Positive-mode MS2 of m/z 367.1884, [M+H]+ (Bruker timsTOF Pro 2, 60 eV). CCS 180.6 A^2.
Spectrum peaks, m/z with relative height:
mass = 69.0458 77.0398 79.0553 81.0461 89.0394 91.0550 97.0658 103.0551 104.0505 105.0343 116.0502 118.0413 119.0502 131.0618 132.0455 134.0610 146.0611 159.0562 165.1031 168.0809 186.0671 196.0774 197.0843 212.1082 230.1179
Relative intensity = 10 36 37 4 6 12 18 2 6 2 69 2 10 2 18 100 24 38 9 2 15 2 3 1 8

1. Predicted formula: C19H22N6O2
2. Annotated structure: O=C(NC1CC(Cn2cccn2)CC1O)c1ccccc1Cn1cncn1
